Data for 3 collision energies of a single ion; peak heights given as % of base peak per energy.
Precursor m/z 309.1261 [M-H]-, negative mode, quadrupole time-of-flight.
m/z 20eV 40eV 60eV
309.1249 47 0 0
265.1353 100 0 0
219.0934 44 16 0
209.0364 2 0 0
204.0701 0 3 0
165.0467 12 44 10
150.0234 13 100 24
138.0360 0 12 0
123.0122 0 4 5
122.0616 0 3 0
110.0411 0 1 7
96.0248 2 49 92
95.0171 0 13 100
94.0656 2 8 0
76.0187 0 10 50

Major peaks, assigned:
265.1353 C14H18FN2O2-, 219.0934 C12H12FN2O-, 165.0467 C8H6FN2O-, 150.0234 C7H3FN2O-, 96.0248 C5H3FN-, 76.0187 C5H2N-
Best-fit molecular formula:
C15H19FN2O4
Identify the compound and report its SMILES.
CCOC1CC(NC(=O)c2ccc(F)cn2)(C(=O)O)C1(C)C
Proposed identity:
3-ethoxy-1-(5-fluoropyridine-2-amido)-2,2-dimethylcyclobutane-1-carboxylic acid
